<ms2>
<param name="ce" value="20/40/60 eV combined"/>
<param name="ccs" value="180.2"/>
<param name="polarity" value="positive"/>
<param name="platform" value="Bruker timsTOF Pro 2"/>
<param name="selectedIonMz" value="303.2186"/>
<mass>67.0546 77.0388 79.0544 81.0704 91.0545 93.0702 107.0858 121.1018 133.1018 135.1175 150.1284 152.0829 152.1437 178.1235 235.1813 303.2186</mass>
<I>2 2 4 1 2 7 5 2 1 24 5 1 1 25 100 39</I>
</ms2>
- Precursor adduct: [M+H]+
- What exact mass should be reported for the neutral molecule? 302.2107
- What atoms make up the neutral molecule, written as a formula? C17H26N4O
- Note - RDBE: 7
- Structure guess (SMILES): O=C(NCCCn1ccnc1)N1CC2CC3CC(C2)CC1C3
